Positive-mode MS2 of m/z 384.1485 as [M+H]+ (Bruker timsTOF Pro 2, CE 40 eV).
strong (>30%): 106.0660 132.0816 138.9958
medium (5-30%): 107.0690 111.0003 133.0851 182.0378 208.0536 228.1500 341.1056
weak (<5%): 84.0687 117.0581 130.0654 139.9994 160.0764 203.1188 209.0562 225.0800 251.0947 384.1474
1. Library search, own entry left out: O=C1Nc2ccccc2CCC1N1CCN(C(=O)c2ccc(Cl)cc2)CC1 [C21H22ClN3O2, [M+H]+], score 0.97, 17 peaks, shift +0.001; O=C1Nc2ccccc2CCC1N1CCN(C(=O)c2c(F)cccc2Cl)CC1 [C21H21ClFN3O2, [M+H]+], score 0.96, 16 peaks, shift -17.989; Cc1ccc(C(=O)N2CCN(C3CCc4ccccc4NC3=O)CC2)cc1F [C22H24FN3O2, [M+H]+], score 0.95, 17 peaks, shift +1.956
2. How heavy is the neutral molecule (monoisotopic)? 383.1401
3. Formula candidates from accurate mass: C19H21N5O2S (-1.0 ppm), C14H27ClF4NO2P (+2.1 ppm), C12H24ClFN7O2P (+2.8 ppm), C21H22ClN3O2 (+3.1 ppm), C13H25F4NO5S (+5.9 ppm); 98 CHNOPSFCl formulas within 10 ppm
4. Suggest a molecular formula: C21H22ClN3O2
5. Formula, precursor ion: C21H23ClN3O2+
6. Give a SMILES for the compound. O=C1Nc2ccccc2CCC1N1CCN(C(=O)c2cccc(Cl)c2)CC1
